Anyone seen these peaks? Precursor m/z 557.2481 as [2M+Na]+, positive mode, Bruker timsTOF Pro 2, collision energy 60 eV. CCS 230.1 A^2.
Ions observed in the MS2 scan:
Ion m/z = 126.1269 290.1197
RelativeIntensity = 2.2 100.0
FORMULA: C14H21NO2S
FRAGMENTS: 290.1197 C14H21NNaO2S+
SMILES: CC(C(=O)NCC1(O)CCCCC1)c1cccs1
